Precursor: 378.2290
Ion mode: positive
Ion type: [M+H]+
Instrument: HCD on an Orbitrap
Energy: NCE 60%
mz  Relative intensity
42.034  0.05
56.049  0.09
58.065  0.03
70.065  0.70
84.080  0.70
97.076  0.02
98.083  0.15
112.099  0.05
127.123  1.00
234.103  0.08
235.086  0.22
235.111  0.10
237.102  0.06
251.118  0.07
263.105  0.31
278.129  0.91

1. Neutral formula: C22H27N5O
2. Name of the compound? 2-(4-methoxyphenyl)-N-[2-(4-methylpiperazin-1-yl)ethyl]quinazolin-4-amine
3. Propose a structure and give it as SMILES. COc1ccc(-c2nc(NCCN3CCN(C)CC3)c3ccccc3n2)cc1
